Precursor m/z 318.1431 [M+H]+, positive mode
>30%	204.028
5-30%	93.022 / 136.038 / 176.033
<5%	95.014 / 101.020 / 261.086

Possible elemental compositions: C9H24FN5O2S2 (+0.9 ppm), C14H18F3N3O2 (+2.2 ppm), C20H16FN3 (+9.5 ppm), C12H17F6N3 (+10.0 ppm); 40 CHNOPSFCl formulas within 10 ppm. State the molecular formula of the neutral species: C14H18F3N3O2. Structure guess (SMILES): N1(C(=O)c2ccc(OCC(F)(F)F)nc2)CC(C)NC(C)C1. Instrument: Bruker timsTOF Pro 2. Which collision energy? 40 eV. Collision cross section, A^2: 179.7.
